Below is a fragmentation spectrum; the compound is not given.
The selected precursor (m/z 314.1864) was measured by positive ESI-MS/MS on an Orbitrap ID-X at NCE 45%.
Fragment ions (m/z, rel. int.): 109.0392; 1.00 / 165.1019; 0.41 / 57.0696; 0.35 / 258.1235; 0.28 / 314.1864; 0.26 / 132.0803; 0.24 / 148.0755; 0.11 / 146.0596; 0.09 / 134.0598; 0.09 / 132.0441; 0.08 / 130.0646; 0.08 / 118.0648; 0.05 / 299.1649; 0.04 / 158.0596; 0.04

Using [M+H]+, the arithmetic 314.1864 - 1.0073 gives 313.1791 Da for M.
5 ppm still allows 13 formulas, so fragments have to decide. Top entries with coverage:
C18H23N3O2 +0.3 ppm, 99%
C8H21F2N9O2 +1.6 ppm, 56%
C13H24ClN7 +3.0 ppm, 51%
C15H24FN3O3 -3.3 ppm, 79%
C18H23N3O2 explains the most fragment signal, so it is taken as the formula (+0.3 ppm, 9 rings plus double bonds).
The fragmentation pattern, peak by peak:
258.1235 C14H16N3O2+, loss of butene (C4H8)
165.1019 C9H13N2O+, loss of C9H11NO
148.0755 C9H10NO+, loss of C9H14N2O
146.0596 C9H8NO+, loss of C9H16N2O
134.0598 C8H8NO+, loss of C10H16N2O
132.0803 C9H10N+, loss of C9H14N2O2
132.0441 C8H6NO+, loss of C10H18N2O
109.0392 C5H5N2O+, loss of C13H19NO
57.0696 C4H9+, loss of C14H15N3O2; butyl cation
Formula C18H23N3O2 - structure CC(C)(C)c1cc(C(=O)N2CC(CO)c3ccccc32)n(C)n1.
